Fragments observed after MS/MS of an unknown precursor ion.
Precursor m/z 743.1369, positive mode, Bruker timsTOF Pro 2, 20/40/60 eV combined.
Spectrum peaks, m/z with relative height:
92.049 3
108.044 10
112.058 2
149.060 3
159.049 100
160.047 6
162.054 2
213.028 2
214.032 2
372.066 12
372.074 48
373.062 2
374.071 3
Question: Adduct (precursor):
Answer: [2M+H]+
Question: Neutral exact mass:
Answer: 371.0639
Question: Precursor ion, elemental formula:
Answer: C32H31F4N2O10S2+
Question: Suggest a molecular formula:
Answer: C16H15F2NO5S
Question: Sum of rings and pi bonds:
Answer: 9
Question: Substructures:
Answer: carboxylic acid; aniline nitrogen; sulfonamide; benzene ring
Question: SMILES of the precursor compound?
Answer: c1cc(S(=O)(=O)Nc2ccc(OC(F)F)cc2)ccc1CCC(=O)O
Question: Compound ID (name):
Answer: 3-(4-{[4-(difluoromethoxy)phenyl]sulfamoyl}phenyl)propanoic acid
